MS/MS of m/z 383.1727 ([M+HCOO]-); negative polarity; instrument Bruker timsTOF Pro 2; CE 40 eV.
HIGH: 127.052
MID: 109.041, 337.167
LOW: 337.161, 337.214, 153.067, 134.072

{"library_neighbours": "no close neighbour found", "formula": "C19H22N4O2", "smiles": "O=C1CCC(C(=O)NC2CCCc3c2cnn3Cc2ccccc2)N1", "name": "N-(1-benzyl-4,5,6,7-tetrahydro-1H-indazol-4-yl)-5-oxopyrrolidine-2-carboxamide"}
